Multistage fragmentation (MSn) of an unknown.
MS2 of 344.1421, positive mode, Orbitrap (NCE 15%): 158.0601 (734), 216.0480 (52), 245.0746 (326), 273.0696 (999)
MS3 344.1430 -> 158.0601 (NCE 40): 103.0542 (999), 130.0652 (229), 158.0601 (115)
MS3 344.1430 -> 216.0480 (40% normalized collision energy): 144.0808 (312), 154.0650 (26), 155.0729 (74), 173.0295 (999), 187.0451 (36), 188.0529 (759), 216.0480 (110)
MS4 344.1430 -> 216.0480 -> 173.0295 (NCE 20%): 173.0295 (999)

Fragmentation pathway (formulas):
C18H22N3O2S+ -(C8H14N2OS)-> C10H8NO+
C18H22N3O2S+ -(C6H12N2O)-> C12H10NOS+ -(C2H3O)-> C10H7NS+
Which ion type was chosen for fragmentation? [M+H]+. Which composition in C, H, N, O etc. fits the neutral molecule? C18H21N3O2S. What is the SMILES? Cc1cccc2cc(C(=O)N3CSCC3C(=O)NCC3CC3)[nH]c12.
